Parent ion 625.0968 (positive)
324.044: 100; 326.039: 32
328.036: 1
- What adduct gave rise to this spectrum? [2M+Na]+
- Computed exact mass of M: 301.0539
- From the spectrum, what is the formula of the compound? C13H16ClNO3S
- Instrument: Bruker timsTOF Pro 2
- Collision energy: 20/40/60 eV combined
- CCS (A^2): 228.2
